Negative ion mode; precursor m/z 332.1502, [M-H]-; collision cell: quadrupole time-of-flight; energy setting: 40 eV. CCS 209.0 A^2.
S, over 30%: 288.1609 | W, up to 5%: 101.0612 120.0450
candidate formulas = C18H23NO5 (-0.4 ppm), C13H24ClF4N3 (-6.0 ppm), C14H24F5NS (+7.5 ppm), C14H27N3O2S2 (+9.0 ppm); 38 CHNOPSFCl formulas within 10 ppm
formula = C18H23NO5
neutral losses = CO2 (carbon dioxide) to 288.1609
smiles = OC(=O)c1ccc(C(=O)N2CCC(OC3CCOCC3)CC2)cc1
name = 4-[4-(oxan-4-yloxy)piperidine-1-carbonyl]benzoic acid
